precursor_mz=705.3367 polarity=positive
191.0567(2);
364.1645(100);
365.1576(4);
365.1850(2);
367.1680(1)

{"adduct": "[2M+Na]+", "neutral_mass": "341.1739", "formula": "C19H23N3O3", "instrument": "Bruker timsTOF Pro 2", "collision_energy": "40 eV", "ccs": "268.3"}
